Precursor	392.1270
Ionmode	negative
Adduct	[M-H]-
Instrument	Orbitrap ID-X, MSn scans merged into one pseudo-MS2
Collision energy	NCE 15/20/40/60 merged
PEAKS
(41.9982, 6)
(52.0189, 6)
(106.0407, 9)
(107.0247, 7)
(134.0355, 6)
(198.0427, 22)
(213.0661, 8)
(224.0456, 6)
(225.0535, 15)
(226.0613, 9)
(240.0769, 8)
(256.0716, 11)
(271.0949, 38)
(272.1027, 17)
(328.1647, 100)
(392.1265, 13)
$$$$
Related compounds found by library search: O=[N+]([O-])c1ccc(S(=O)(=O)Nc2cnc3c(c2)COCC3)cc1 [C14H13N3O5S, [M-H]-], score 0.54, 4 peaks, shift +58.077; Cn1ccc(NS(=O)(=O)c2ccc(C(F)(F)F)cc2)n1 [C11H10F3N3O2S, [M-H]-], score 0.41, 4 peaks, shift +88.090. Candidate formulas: C11H26ClFN5O5P (-0.3 ppm), C18H23N3O5S (-4.0 ppm), C12H22F3N3O8 (-4.1 ppm); 67 CHNOPSFCl formulas within 5 ppm. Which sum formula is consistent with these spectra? C18H23N3O5S. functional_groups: amide, sulfone, methoxy, benzene ring, pyrazole. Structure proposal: COc1cccc(C(=O)Nc2c3c(nn2C(C)(C)C)CS(=O)(=O)C3)c1OC.
